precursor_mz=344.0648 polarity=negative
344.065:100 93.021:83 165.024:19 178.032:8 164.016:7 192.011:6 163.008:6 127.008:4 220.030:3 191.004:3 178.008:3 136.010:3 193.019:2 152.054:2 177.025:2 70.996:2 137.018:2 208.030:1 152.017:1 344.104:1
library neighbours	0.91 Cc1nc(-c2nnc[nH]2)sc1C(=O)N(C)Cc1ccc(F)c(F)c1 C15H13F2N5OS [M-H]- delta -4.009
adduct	[M-H]-
formula	C15H15N5OS2
groups	amide; pyrrolidine; thiophene; thiazole
smiles	Cc1nc(-c2nnc[nH]2)sc1C(=O)N1CCCC1c1ccsc1
name	3-{4-methyl-5-[2-(thiophen-3-yl)pyrrolidine-1-carbonyl]-1,3-thiazol-2-yl}-4H-1,2,4-triazole
instrument	Bruker timsTOF Pro 2
collision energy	40 eV
ccs	186.2
